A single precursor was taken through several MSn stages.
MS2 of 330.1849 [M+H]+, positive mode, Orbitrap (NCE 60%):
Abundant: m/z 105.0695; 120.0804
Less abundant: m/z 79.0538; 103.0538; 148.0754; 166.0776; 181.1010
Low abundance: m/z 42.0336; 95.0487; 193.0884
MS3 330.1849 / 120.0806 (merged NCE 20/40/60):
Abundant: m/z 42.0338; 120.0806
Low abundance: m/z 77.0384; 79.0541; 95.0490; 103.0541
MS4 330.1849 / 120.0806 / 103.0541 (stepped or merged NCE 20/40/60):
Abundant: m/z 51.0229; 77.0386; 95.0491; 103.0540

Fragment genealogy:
C23H24NO+, minus C15H14O gives C8H10N+, minus H3N gives C8H7+
Question: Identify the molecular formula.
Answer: C23H23NO
Question: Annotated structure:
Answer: CC(NC(=O)C(C)(c1ccccc1)c1ccccc1)c1ccccc1
